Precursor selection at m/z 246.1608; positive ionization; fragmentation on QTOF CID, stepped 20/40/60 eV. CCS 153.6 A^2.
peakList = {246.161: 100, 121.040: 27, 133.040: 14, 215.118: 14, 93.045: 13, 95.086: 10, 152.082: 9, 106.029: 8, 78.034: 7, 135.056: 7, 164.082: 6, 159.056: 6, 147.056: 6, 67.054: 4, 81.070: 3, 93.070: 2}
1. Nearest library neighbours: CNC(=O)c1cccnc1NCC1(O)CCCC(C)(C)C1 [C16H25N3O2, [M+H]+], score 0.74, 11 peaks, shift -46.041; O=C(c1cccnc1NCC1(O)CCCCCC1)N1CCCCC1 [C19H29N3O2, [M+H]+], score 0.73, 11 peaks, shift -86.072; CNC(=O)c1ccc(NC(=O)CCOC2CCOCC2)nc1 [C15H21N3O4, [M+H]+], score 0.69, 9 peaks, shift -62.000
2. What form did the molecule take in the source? [M+H-H2O]+
3. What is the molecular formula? C14H21N3O2
4. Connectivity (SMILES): CNC(=O)c1cccnc1NCC1(O)CCCCC1
